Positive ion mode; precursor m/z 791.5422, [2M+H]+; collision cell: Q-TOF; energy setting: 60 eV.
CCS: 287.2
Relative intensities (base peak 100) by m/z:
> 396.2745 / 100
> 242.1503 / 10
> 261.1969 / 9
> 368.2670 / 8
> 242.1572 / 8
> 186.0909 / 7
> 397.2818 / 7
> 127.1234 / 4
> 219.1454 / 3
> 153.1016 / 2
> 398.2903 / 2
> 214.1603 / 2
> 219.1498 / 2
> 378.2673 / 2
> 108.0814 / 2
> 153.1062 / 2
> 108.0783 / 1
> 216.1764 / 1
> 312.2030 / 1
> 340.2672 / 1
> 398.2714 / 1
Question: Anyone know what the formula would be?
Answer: C23H33N5O
Question: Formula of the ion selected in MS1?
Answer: C46H67N10O2+
Question: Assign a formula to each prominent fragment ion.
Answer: 396.2745 C23H34N5O+, 127.1234 C7H15N2+
Question: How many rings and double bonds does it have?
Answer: 10
Question: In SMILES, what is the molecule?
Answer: CCCc1c(C(=O)N2CC3CCC(N)C3C2)nnn1-c1ccc(C(C)(C)C)cc1
Question: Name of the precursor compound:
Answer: 2-[1-(4-tert-butylphenyl)-5-propyl-1H-1,2,3-triazole-4-carbonyl]-octahydrocyclopenta[c]pyrrol-4-amine
